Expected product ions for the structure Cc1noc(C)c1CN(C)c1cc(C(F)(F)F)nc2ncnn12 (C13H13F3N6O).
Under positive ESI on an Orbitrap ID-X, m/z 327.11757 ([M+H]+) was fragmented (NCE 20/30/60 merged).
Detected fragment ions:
218.06488/100 (C7H7F3N5+)
68.04918/40 (C4H6N+)
110.05984/37 (C6H8NO+)
295.09031/33 (C12H10F3N6+)
327.11642/29 (C13H14F3N6O+)
121.06449/10
176.04279/8
166.03189/5
104.04934/4
103.05378/4
104.03025/3
222.03332/3
43.01772/3
